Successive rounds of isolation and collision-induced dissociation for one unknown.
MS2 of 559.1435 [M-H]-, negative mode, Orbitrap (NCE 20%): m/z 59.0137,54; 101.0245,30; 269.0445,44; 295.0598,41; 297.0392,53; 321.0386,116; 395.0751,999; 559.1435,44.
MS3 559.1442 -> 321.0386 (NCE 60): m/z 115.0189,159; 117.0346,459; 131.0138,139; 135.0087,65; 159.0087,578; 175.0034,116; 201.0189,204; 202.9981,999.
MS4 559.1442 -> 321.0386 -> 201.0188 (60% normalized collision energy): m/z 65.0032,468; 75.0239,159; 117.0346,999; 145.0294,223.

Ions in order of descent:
C27H27O13- -(C9H18O7)-> C18H9O6-
1. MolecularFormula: C27H28O13
2. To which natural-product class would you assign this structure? Shikimates and Phenylpropanoids / Flavonoids / Flavones
3. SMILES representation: CC1OC(c2c(O)cc3oc(-c4ccc(O)cc4)cc(=O)c3c2O)C(OC2OC(C)C(O)C(O)C2O)C(O)C1=O
4. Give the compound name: Apimaysin
5. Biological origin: Zea mays
